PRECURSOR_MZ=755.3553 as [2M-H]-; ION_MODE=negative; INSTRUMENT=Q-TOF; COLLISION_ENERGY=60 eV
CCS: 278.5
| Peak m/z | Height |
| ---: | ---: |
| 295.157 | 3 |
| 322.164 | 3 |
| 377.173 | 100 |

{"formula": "C20H22N6O2", "name": "N-[1-(6-methylpyridazin-3-yl)piperidin-3-yl]-4-(2-oxo-2,3-dihydro-1H-imidazol-1-yl)benzamide", "smiles": "Cc1ccc(N2CCCC(NC(=O)c3ccc(-n4cc[nH]c4=O)cc3)C2)nn1"}
